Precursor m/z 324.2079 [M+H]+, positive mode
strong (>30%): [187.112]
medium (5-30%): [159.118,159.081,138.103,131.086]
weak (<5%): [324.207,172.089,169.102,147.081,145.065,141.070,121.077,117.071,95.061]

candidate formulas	C20H25N3O (+2.7 ppm), C14H27F2N3O3 (-4.4 ppm), C15H31FNO3P (-6.0 ppm), C14H30ClN3O3 (+9.4 ppm), C13H30N3O4P (+10.0 ppm); 16 CHNOPSFCl formulas within 10 ppm
formula	C20H25N3O
fragments	187.112 C13H15O+, 159.118 C12H15+, 159.081 C11H11O+, 145.065 C10H9O+, 138.103 C7H12N3+, 131.086 C10H11+, 117.071 C9H9+, 95.061 C5H7N2+
groups	secondary amine; benzene ring; imidazole
smiles	C1(NC2CCc3nccn3C2)CCCOc2cc3c(cc21)CCC3
instrument	Bruker timsTOF Pro 2
collision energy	40 eV
ccs	180.0
